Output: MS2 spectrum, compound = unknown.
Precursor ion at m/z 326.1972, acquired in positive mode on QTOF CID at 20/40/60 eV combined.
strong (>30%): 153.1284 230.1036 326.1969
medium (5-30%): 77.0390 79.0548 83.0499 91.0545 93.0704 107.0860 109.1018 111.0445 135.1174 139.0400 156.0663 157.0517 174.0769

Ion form [M+H]+; neutral M computed as 326.1972 - 1.0073 = 325.1899.
19 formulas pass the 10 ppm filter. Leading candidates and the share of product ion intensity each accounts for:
C18H23N5O -1.0 ppm, 78%
C17H27NO5 +3.1 ppm, 95%
C15H29F2NO2S +3.7 ppm, 61%
C15H24FN5O2 -4.6 ppm, 59%
C16H28N3O2P -6.1 ppm, 59%
On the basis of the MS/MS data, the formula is C17H27NO5 (+3.1 ppm; 5 rings and double bonds).
Can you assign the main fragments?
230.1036 C10H16NO5+, loss of C7H12
174.0769 C7H12NO4+, loss of C10H16O
157.0517 C7H9O4+, loss of C10H19NO
153.1284 C10H17O+, loss of C7H11NO4
139.0400 C7H7O3+, loss of C10H21NO2
135.1174 C10H15+, loss of C7H13NO5
111.0445 C6H7O2+, loss of C11H21NO3
93.0704 C7H9+, loss of C10H19NO5
83.0499 C5H7O+, loss of C12H21NO4
Compound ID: (3R,4S,5R)-3,4,5-trihydroxy-N-{1-oxaspiro[5.5]undecan-4-yl}cyclohex-1-ene-1-carboxamide; molecular formula C17H27NO5; SMILES C1(O)C(O)C=C(C(=O)NC2CCOC3(CCCCC3)C2)CC1O
WARNING: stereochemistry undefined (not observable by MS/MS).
